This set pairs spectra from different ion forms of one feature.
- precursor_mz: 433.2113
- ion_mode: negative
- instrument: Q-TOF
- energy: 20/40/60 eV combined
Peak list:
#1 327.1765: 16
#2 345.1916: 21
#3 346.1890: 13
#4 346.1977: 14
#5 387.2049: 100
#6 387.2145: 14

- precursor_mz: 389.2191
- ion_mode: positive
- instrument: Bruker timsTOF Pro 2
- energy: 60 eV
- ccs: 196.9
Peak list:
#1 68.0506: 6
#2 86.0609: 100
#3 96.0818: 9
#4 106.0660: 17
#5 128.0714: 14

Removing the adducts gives 388.2131 from 433.2113 as [M+HCOO]-; 388.2118 from 389.2191 as [M+H]+.
FORMULA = C20H28N4O4
FRAGMENTS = from the [M+HCOO]- precursor, 387.2049 C20H27N4O4-; 345.1916 C18H25N4O3-
SMILES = CC(=O)N1CC(O)CC1C(=O)NC1CCN(CC(=O)Nc2ccccc2)CC1
